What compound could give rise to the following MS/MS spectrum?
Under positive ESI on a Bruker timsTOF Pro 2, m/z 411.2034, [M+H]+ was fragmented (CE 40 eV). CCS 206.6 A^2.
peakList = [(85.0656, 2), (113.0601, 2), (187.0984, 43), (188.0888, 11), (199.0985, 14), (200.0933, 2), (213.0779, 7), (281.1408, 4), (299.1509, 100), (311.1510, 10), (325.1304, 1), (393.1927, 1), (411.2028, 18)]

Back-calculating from [M+H]+, 411.2034 - 1.0073 yields a neutral mass of 410.1961 Da.
104 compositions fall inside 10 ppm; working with C22H26N4O4 (+1.8 ppm; RDBE 12).
So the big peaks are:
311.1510 C17H19N4O2+, loss of C5H8O2
299.1509 C16H19N4O2+, loss of C6H8O2
213.0779 C11H9N4O+, loss of C11H18O3
199.0985 C11H11N4+, loss of C11H16O4
187.0984 C10H11N4+, loss of C12H16O4
For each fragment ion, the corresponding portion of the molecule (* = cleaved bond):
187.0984 *Nc1cc(N*)nc(-c2ccccc2)n1
The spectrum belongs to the C22H26N4O4 compound O=C(Nc1cc(NC(=O)C2CCCOC2)nc(-c2ccccc2)n1)C1CCCOC1.
Isomers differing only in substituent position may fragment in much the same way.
